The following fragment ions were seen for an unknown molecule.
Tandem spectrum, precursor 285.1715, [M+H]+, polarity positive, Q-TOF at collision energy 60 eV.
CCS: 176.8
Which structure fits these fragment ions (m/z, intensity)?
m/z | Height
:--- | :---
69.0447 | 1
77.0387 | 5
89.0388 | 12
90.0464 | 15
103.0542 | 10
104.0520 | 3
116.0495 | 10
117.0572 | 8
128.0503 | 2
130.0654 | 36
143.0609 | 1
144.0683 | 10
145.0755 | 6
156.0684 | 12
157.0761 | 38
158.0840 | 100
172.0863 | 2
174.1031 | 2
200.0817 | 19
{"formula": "C16H20N4O", "groups": "urea, benzene ring, imidazole", "smiles": "O=C(NCCC1CC1)NCc1cccc(-n2ccnc2)c1"}
